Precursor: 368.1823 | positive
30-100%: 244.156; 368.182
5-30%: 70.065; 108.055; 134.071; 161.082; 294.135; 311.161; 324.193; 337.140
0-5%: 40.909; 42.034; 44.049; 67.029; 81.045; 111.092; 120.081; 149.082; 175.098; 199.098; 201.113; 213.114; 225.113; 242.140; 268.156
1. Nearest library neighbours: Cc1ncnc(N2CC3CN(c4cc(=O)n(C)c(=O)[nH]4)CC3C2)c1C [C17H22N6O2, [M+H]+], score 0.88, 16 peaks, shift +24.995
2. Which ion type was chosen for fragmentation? [M+H]+
3. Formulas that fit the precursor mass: C23H23F2NO (+0.7 ppm), C16H31FNO3PS (+1.1 ppm), C18H21N7O2 (-1.8 ppm), C13H24F3N7S (-4.3 ppm), C11H26N7O5P (+4.7 ppm); 31 CHNOPSFCl formulas within 5 ppm
4. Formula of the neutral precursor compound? C18H21N7O2
5. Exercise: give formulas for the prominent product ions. 337.140 C17H17N6O2+; 324.193 C17H22N7+; 244.156 C13H18N5+; 199.098 C11H11N4+; 161.082 C8H9N4+; 134.071 C7H8N3+; 108.055 C5H6N3+; 70.065 C4H8N+
6. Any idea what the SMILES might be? Cc1cc2c(N3CC4CN(c5cc(=O)n(C)c(=O)[nH]5)CC4C3)nccn2n1
7. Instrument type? Orbitrap ID-X, MSn scans merged into one pseudo-MS2
8. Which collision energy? stepped or merged NCE 20/40/45/60
